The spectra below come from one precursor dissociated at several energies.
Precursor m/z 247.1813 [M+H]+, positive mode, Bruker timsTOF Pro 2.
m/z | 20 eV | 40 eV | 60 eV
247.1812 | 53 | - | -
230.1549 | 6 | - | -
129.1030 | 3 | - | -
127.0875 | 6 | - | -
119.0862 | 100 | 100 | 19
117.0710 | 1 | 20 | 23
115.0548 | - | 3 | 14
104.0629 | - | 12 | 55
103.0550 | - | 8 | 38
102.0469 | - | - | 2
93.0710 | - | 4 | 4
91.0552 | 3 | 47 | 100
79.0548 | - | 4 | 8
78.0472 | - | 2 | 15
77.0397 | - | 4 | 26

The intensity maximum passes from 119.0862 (C9H11+) at low energy to 91.0552 (C7H7+) at high energy.
Write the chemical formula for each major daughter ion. 119.0862 C9H11+; 117.0710 C9H9+; 115.0548 C9H7+; 104.0629 C8H8+; 103.0550 C8H7+; 91.0552 C7H7+; 78.0472 C6H6+; 77.0397 C6H5+
What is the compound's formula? C15H22N2O
2D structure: CCc1ccc(CN2CC(C)C(C(N)=O)C2)cc1
